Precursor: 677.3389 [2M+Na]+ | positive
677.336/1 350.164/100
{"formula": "C19H22FN3O", "rdbe": "10", "instrument": "Bruker timsTOF Pro 2", "collision_energy": "20 eV", "ccs": "249.2"}
